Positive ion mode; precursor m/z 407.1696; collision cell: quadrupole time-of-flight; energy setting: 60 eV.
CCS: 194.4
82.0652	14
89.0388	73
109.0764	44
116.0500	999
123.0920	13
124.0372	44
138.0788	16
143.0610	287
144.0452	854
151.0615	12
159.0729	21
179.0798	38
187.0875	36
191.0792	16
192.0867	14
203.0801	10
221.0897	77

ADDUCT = [M+H]+
NEUTRAL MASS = 406.1617
FORMULA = C20H21F3N4O2
SMILES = Cc1nn(CC(F)(F)F)c(C)c1C1COCCN1C(=O)c1cccc2cc[nH]c12
NAME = 7-{3-[3,5-dimethyl-1-(2,2,2-trifluoroethyl)-1H-pyrazol-4-yl]morpholine-4-carbonyl}-1H-indole
